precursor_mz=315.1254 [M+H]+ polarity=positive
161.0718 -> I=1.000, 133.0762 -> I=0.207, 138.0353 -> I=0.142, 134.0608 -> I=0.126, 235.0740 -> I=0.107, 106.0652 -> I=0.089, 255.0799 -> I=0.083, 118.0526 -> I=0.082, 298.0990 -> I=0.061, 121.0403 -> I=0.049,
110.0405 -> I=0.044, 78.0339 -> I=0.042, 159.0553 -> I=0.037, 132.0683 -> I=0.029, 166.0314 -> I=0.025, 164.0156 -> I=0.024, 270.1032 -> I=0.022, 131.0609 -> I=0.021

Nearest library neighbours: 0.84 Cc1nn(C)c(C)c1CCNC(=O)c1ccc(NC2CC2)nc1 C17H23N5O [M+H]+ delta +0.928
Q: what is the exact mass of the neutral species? 314.1179
What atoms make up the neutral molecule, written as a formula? C16H15FN4O2
Fragmentation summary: 298.0990 C16H13FN3O2+, 138.0353 C7H5FNO+, 133.0762 C8H9N2+, 118.0526 C7H6N2+, 110.0405 C6H5FN+
What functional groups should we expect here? amide, benzene ring, pyridine, aryl fluoride
Elucidated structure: NC(=O)c1ccc(F)c(NC(=O)c2ccc(NC3CC3)nc2)c1
Instrument: Bruker timsTOF Pro 2
Energy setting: 40 eV
Collision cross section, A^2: 171.4
